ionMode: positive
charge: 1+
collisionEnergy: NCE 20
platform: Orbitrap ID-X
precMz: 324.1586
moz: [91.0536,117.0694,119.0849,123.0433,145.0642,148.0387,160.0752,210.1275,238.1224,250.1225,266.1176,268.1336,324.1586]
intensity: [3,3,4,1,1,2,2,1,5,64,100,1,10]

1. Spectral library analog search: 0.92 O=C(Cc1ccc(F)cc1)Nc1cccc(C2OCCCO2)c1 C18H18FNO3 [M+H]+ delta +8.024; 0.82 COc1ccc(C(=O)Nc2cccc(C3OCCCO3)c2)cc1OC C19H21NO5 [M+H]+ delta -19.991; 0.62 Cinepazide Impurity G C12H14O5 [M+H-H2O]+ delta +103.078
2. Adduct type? [M+H]+
3. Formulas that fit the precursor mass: C15H22ClN5O (+0.1 ppm), C12H25N3O5S (-0.5 ppm), C10H19F2N7O3 (-1.3 ppm), C20H21NO3 (-2.5 ppm), C11H23FN5O3P (-2.9 ppm); 18 CHNOPSFCl formulas within 5 ppm
4. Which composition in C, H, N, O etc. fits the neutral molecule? C20H21NO3
5. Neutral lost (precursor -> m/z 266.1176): C3H6O
6. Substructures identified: amide; benzene ring
7. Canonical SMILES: O=C(Nc1cccc(C2OCCCO2)c1)C1(c2ccccc2)CC1
